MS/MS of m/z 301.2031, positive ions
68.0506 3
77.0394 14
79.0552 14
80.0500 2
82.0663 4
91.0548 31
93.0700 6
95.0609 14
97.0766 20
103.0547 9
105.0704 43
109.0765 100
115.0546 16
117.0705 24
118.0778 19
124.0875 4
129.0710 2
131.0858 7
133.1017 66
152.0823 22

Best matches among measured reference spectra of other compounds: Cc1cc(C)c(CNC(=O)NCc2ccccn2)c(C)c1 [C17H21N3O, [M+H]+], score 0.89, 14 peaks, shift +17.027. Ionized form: [M+H]+. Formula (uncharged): C17H24N4O. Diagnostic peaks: 91.0548 = benzyl/tropylium, 77.0394 = phenyl. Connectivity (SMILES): Cc1cc(C)c(CNC(=O)NCc2cc(C)nn2C)c(C)c1. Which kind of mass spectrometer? Bruker timsTOF Pro 2. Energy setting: 60 eV. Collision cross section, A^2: 177.8.
